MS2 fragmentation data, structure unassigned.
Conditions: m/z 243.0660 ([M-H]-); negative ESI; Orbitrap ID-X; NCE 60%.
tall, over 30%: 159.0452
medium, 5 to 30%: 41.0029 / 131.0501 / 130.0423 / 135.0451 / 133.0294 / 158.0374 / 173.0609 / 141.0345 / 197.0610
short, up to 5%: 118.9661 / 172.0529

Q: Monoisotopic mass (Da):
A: 244.0736
Q: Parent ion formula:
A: C14H11O4-
Q: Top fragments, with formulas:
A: 197.0610 C13H9O2-; 135.0451 C8H7O2-; 133.0294 C8H5O2-
Q: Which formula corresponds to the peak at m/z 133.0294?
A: C8H5O2-
Q: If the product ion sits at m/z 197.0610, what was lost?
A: CH2O2
Q: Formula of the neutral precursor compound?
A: C14H12O4
Q: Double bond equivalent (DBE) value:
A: 9
Q: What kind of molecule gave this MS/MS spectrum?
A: Phenylpropanoids and polyketides > Stilbenes
Q: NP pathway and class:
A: Shikimates and Phenylpropanoids; Stilbenoids; Monomeric stilbenes
Q: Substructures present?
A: phenol, benzene ring
Q: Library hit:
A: piceatannol
Q: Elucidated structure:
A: Oc1cc(O)cc(C=Cc2ccc(O)c(O)c2)c1
